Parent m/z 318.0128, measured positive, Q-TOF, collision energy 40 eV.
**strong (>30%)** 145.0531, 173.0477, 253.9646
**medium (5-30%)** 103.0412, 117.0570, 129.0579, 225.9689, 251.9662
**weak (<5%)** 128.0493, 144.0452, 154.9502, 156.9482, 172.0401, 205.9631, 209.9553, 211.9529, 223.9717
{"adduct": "[M+H]+", "neutral_mass": "317.0051", "fragments": "251.9662 C10H7BrNO2+; 223.9717 C9H7BrNO+; 209.9553 C8H5BrNO+; 173.0477 C10H7NO2+; 145.0531 C9H7NO+; 129.0579 C9H7N+; 117.0570 C8H7N+; 103.0412 C7H5N+", "formula": "C15H12BrNO2", "class": "Organoheterocyclic compounds > Pyrrolidines", "groups": "imide, benzene ring, aryl bromide", "smiles": "O=C1C2C3C=CC(C3)C2C(=O)N1c1ccc(Br)cc1"}
